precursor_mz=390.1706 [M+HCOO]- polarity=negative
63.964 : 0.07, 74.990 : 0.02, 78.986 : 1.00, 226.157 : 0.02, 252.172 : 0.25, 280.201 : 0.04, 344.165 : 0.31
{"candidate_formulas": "C15H27N3O4S (+0.5 ppm), C15H25ClFN5O (-2.2 ppm), C10H22F3N7O3 (-3.5 ppm), C16H28NO5P (+5.5 ppm), C13H30ClFN3O2P (-7.0 ppm); 46 CHNOPSFCl formulas within 10 ppm", "formula": "C15H27N3O4S", "rdbe": "4", "groups": "sulfone; tertiary amine; urea; piperidine; morpholine", "name": "(3R)-N-(1,1-dioxo-1lambda6-thiolan-3-yl)-3-[(morpholin-4-yl)methyl]piperidine-1-carboxamide", "smiles": "O=C(NC1CCS(=O)(=O)C1)N1CCCC(CN2CCOCC2)C1", "instrument": "Bruker timsTOF Pro 2", "collision_energy": "40 eV", "ccs": "193.9"}
